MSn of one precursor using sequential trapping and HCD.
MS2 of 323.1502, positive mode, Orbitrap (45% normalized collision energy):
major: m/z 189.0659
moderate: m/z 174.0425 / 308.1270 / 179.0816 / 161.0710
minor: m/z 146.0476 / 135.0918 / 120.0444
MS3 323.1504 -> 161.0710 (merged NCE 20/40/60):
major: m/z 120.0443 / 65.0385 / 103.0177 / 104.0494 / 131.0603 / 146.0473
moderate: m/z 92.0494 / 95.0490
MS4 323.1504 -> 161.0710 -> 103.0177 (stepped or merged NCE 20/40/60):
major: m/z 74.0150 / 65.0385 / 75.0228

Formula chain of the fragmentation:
C18H19N4O2+ -(C9H10N2O)-> C9H9N2O+ -(C2H6N2)-> C7H3O+
Q: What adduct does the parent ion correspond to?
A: [M+H]+
Q: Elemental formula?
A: C18H18N4O2
Q: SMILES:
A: COc1c2ccc(C(=O)N3CCCc4cnccc43)cc2nn1C
